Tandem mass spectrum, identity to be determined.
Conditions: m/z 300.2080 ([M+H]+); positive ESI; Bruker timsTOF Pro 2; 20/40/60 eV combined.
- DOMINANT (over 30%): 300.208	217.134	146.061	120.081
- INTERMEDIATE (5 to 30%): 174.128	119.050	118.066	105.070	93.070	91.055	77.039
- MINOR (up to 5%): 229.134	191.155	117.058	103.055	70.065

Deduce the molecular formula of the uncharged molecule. C18H25N3O. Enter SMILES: O=C(NCc1ccccc1CN1CCCC1)NC1CC=CC1. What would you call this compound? 3-(cyclopent-3-en-1-yl)-1-({2-[(pyrrolidin-1-yl)methyl]phenyl}methyl)urea.
